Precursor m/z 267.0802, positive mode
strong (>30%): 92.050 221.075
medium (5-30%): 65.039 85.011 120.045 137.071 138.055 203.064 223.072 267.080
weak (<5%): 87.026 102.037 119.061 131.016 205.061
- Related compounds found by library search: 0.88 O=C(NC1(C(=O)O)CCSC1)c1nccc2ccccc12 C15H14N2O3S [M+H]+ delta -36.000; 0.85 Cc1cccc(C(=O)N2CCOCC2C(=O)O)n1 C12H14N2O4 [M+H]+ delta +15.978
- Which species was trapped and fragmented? [M+H]+
- exact_mass_neutral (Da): 266.0725
- Candidate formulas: C12H14N2O3S (+1.5 ppm), C10H16F2N2S2 (+2.4 ppm), C7H9F3N6O2 (-3.7 ppm), C7H15ClN6OS (+4.8 ppm), C8H14N2O8 (-7.9 ppm); 32 CHNOPSFCl formulas within 10 ppm
- Proposed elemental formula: C12H14N2O3S
- Compound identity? 3-(6-methylpyridine-2-amido)thiolane-3-carboxylic acid
- Top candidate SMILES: Cc1cccc(C(=O)NC2(C(=O)O)CCSC2)n1
- Instrument: Bruker timsTOF Pro 2
- Collision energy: 20/40/60 eV combined
- Collision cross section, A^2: 162.0
